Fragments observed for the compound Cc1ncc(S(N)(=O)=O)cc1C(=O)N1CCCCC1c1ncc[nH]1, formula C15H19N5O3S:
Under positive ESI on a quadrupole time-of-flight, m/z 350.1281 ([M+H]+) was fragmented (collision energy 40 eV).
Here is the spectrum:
Ion m/z  intensity
69.045  4
80.050  4
81.045  4
84.081  20
92.050  10
107.061  10
133.076  3
135.092  31
171.023  33
173.019  2
199.018  100
201.015  6
350.128  6
